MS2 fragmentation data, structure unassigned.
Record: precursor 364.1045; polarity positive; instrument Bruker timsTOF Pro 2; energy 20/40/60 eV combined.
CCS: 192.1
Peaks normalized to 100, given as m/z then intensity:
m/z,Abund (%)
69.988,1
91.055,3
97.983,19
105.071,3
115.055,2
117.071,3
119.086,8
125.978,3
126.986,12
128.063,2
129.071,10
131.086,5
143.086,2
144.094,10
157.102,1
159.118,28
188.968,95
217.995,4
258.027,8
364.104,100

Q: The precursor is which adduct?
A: [M+H]+
Q: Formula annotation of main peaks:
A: 258.027 C10H12NO3S2+, 188.968 C6H5O3S2+, 159.118 C12H15+, 144.094 C11H12+, 129.071 C10H9+
Q: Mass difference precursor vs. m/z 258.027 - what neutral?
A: C8H10
Q: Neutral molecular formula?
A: C18H21NO3S2
Q: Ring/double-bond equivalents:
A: 9
Q: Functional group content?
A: amide, sulfone, benzene ring, pyrrolidine, thiophene
Q: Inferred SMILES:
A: Cc1ccc(C2CCN(C(=O)c3ccc(S(C)(=O)=O)s3)C2)c(C)c1
Q: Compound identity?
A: 3-(2,4-dimethylphenyl)-1-(5-methanesulfonylthiophene-2-carbonyl)pyrrolidine
